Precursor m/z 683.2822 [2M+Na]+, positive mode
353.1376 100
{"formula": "C20H18N4O", "instrument": "Bruker timsTOF Pro 2", "collision_energy": "20/40/60 eV combined", "ccs": "249.1"}
